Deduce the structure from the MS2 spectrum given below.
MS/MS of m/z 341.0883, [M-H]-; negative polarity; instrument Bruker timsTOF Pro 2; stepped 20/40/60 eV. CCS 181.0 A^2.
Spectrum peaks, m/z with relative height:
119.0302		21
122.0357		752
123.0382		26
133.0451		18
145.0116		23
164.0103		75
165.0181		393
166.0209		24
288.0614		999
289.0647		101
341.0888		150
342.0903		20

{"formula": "C17H15FN4OS", "smiles": "Cc1cc(NC(=O)c2sc3ccc(F)cc3c2C)n(CCC#N)n1"}
